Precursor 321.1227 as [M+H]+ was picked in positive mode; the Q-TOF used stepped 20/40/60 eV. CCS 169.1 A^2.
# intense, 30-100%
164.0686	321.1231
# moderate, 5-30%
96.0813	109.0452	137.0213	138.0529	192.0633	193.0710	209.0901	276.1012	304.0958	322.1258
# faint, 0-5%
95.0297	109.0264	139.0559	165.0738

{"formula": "C14H16F4N2O2", "smiles": "O(CCN1CC(C(N)=O)C(C(F)(F)F)C1)c1ccc(F)cc1"}
